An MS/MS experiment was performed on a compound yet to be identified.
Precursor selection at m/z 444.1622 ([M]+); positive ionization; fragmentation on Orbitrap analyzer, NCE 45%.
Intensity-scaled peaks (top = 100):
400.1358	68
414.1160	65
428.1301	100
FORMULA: C27H23FNO4+
SMILES: COc1ccc2c(Cc3ccccc3F)c3[n+](cc2c1OC)CCc1cc2c(cc1-3)OCO2
